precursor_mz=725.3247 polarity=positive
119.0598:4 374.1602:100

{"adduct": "[2M+Na]+", "neutral_mass": "351.1695", "formula": "C19H21N5O2", "smiles": "COC1CC(c2ncc[nH]2)N(C(=O)c2ccc(-n3nccc3C)cc2)C1", "name": "1-{4-[(4R)-2-(1H-imidazol-2-yl)-4-methoxypyrrolidine-1-carbonyl]phenyl}-5-methyl-1H-pyrazole", "instrument": "Bruker timsTOF Pro 2", "collision_energy": "40 eV", "ccs": "276.8"}
